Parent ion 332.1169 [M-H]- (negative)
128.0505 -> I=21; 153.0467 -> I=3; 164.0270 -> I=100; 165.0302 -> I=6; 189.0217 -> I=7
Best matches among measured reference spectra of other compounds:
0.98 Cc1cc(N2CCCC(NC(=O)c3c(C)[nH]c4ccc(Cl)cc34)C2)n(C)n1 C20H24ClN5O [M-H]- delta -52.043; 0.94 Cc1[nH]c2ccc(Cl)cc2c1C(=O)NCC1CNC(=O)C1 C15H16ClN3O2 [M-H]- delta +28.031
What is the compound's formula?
C17H20ClN3O2
Label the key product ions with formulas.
189.0217 C10H6ClN2-, 164.0270 C9H7ClN-, 128.0505 C9H6N-
What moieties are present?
amide; lactam; benzene ring; indole; aryl chloride
Enter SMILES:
C1CC(NC(=O)c2c(C)[nH]c3ccc(Cl)cc23)C(C)(C)NC1=O
Instrument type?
Bruker timsTOF Pro 2
Energy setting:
60 eV
CCS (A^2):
181.3
